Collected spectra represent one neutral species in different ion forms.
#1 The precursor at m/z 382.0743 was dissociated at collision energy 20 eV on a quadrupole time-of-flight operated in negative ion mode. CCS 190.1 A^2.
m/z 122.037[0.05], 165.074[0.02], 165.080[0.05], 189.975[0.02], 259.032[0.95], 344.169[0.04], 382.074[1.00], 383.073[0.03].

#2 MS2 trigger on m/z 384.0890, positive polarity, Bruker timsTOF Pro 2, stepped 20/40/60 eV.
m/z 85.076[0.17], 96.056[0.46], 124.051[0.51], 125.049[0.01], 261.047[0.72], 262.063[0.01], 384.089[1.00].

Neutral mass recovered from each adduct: 383.0816 from 382.0743 as [M-H]-; 383.0817 from 384.0890 as [M+H]+.
Elemental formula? C15H18ClN5O3S. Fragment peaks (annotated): from the [M-H]- precursor, 259.032 C10H12ClN2O2S-, 122.037 C5H4N3O-. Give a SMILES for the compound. c1ccc(Cl)c(S(=O)(=O)N2CCN(C(=O)CCc3nnc[nH]3)CC2)c1.
